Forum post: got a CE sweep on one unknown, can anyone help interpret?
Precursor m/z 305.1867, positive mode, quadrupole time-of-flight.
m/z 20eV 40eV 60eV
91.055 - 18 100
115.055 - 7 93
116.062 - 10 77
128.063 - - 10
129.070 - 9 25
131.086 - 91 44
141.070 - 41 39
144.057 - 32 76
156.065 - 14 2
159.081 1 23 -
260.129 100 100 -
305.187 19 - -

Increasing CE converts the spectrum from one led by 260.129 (C15H18NO3+) to one led by 91.055 (C7H7+).
Q: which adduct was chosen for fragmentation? [M+H]+. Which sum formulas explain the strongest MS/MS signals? 260.129 C15H18NO3+; 159.081 C11H11O+; 156.065 C7H10NO3+; 144.057 C10H8O+; 141.070 C11H9+; 131.086 C10H11+; 129.070 C10H9+; 128.063 C10H8+. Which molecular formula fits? C17H24N2O3. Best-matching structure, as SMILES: C(C(=O)O)N(CCN(C)C)C(=O)C1CC1c1ccccc1C.
